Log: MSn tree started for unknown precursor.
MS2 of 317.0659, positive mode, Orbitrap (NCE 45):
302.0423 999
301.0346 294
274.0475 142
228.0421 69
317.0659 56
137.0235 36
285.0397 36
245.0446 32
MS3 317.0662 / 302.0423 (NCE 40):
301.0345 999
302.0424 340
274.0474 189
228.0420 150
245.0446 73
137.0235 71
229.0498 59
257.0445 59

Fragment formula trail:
C16H13O7+, minus CH3 gives C15H10O7+
How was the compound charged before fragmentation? [M+H]+
Empirical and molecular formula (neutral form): C16H12O7
NP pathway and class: Shikimates and Phenylpropanoids; Flavonoids; Flavonols
Title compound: 3-O-Methylquercetin
Write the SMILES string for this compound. COc1c(-c2ccc(O)c(O)c2)oc2cc(O)cc(O)c2c1=O
